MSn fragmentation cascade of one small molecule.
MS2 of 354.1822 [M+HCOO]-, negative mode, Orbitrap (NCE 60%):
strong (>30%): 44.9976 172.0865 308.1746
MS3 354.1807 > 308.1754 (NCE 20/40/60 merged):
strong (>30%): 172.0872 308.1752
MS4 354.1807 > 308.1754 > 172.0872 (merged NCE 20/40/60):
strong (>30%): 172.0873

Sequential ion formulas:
C20H24N3O3- -(CH2O2)-> C19H22N3O- -(C9H12O)-> C10H10N3-
{"formula": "C19H23N3O", "class": "Benzodiazines", "smiles": "Cc1nc2ccc(NC(=O)CC3CC4CCC3C4)cc2nc1C"}
